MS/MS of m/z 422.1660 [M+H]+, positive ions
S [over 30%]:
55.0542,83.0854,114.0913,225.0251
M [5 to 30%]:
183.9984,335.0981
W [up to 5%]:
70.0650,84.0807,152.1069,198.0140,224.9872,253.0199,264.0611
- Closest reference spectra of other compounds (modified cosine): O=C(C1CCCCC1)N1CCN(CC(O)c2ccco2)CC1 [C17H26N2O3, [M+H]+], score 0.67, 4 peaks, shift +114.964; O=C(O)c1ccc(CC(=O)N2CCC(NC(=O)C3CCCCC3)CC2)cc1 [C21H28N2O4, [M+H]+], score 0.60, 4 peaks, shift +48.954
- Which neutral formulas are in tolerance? C11H26ClF2N9O2S (+0.1 ppm), C13H32ClN5O4S2 (+0.7 ppm), C21H28ClN3O2S (-0.8 ppm), C19H22ClF2N7 (-1.4 ppm), C17H26F6NO2P (-4.3 ppm); 78 CHNOPSFCl formulas within 5 ppm
- Elemental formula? C21H28ClN3O2S
- Peak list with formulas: 335.0981 C17H20ClN2OS+, 225.0251 C10H10ClN2S+, 114.0913 C6H12NO+, 83.0854 C6H11+, 55.0542 C4H7+
- Canonical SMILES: Cc1c(Cl)ccc2sc(N(CCN3CCOCC3)C(=O)C3CCCCC3)nc12
- Which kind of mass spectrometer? Orbitrap ID-X
- Which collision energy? 60% (normalized)
